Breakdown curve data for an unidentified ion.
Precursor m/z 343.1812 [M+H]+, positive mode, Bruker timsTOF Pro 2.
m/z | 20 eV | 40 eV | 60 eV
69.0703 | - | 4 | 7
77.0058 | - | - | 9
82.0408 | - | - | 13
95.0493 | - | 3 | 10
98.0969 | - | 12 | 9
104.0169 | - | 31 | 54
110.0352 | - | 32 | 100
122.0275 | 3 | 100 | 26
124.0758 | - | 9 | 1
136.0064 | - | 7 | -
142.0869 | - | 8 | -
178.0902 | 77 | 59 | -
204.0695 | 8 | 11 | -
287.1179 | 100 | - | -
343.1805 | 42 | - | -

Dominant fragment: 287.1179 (C11H19N4O3S+) at low energy, 110.0352 (C4H4N3O+) at high energy.
Q: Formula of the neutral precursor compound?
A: C15H26N4O3S
Q: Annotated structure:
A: CC(C)(C)n1cc(NC(=O)N2CCC(C)(C)S(=O)(=O)CC2)cn1
